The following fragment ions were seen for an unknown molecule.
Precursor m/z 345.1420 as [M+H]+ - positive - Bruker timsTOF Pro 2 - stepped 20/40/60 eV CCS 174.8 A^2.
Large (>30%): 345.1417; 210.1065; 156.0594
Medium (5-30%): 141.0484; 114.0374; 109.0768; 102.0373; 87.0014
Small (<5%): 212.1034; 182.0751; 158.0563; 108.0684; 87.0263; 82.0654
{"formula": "C14H24N4O2S2", "groups": "secondary amine, aniline nitrogen, piperidine", "smiles": "CC(C)c1nsc(N2CCC(NC3CCS(=O)(=O)C3)CC2)n1"}
